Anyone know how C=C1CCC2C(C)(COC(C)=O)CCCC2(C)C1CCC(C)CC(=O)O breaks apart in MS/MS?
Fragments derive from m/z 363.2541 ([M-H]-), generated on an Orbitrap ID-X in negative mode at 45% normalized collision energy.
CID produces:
321.2416 100
363.2519 37
59.0134 12
41.0029 8
